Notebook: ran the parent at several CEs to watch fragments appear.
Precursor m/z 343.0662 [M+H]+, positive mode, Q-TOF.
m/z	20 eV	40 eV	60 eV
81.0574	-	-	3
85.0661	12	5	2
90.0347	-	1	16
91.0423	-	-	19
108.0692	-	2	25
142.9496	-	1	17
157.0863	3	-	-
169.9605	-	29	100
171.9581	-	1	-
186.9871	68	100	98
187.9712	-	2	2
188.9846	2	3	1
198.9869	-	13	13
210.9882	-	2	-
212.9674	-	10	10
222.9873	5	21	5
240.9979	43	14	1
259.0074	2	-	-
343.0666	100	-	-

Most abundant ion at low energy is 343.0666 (C14H20BrN2O3+); at high energy it is 169.9605 (C6H5BrN+).
Which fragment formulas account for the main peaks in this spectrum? 240.9979 C9H10BrN2O+, 222.9873 C9H8BrN2+, 198.9869 C7H8BrN2+, 186.9871 C6H8BrN2+, 169.9605 C6H5BrN+, 108.0692 C6H8N2+, 91.0423 C6H5N+, 90.0347 C6H4N+. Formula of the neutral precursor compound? C14H19BrN2O3. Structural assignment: Cc1cc(NC(=O)CCOCC2CCCO2)ncc1Br. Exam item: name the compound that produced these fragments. N-(5-bromo-4-methylpyridin-2-yl)-3-[(oxolan-2-yl)methoxy]propanamide.
